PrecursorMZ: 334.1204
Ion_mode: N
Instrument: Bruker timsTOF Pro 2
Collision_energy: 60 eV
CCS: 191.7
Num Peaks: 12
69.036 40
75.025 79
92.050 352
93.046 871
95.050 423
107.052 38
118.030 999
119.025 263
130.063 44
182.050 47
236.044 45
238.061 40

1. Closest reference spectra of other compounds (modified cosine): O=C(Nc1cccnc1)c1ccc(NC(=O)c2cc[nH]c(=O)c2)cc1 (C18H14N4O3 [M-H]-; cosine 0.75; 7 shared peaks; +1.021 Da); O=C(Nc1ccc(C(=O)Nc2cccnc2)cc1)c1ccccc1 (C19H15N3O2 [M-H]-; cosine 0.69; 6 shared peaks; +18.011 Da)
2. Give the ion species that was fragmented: [M-H]-
3. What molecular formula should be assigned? C19H17N3O3
4. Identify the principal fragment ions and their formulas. 119.025 C6H3N2O-; 118.030 C7H4NO-; 95.050 C6H7O-; 93.046 C5H5N2-; 92.050 C6H6N-
5. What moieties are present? amide; benzene ring; pyridine; furan
6. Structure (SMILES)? c1ccncc1NC(=O)c1ccc(NC(=O)c2ccc(CC)o2)cc1
